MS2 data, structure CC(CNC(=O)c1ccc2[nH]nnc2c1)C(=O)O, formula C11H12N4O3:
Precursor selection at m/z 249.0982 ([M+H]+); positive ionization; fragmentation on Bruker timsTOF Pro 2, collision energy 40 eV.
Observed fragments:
90.034 (64), 118.029 (100), 119.048 (37), 133.065 (2), 146.035 (35, C7H4N3O+), 148.051 (3, C7H6N3O+), 164.048 (6), 175.061 (19, C8H7N4O+)
Ion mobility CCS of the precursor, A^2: 157.6
